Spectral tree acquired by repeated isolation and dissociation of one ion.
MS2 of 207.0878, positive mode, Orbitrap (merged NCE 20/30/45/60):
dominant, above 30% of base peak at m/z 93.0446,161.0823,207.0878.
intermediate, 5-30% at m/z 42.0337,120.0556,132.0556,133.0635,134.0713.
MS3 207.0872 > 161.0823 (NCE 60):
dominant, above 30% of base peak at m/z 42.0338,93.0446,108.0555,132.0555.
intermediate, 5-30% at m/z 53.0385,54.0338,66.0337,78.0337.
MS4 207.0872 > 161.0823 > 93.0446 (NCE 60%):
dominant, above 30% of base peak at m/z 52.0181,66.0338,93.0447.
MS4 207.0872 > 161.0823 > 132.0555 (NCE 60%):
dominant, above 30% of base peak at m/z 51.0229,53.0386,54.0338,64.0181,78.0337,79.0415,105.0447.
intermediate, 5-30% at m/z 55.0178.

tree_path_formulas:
C9H11N4O2+ -(CH2O2)-> C8H9N4+ -(C3H4N2)-> C5H5N2+
C9H11N4O2+ -(CH2O2)-> C8H9N4+ -(CH3N)-> C7H6N3+
Which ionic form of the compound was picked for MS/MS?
[M+H]+
What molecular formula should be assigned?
C9H10N4O2
Structure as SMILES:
Cn1cc(-c2ccn(CC(=O)O)n2)cn1
